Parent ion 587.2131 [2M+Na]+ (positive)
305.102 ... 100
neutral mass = 282.1117
formula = C15H14N4O2
fragments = 305.102 C15H14N4NaO2+
instrument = Bruker timsTOF Pro 2
collision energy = 40 eV
ccs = 227.5
